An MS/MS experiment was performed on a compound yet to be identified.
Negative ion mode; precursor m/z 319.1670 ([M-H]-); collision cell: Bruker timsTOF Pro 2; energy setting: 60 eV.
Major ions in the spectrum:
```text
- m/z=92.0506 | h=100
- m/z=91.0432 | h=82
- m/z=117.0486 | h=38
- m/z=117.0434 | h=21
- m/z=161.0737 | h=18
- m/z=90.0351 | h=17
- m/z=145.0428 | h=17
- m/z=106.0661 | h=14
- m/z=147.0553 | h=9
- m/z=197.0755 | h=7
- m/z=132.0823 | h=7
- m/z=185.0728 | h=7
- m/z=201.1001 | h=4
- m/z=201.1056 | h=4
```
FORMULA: C17H24N2O4
SMILES: CCCC1(COC)CCCN1C(=O)c1cc(C(=O)O)cnc1C
